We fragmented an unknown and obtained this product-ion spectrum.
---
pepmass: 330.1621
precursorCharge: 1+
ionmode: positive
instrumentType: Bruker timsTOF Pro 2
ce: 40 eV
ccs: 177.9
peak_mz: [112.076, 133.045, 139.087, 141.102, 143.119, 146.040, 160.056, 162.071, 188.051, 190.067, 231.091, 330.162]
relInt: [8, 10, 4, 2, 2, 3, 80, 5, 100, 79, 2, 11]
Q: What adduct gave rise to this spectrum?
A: [M+H]+
Q: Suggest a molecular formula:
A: C18H20FN3O2
Q: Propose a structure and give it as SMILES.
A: Cc1nc2cc(F)ccc2cc1C(=O)N1CC2OCCN(C)C2C1
